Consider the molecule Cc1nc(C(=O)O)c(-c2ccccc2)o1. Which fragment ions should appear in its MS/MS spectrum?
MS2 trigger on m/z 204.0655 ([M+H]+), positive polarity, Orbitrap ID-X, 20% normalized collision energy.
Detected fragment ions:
strong (30-100%): 204.0653
medium (5-30%): 176.0705 186.0549
weak (0-5%): 105.0336 130.0650
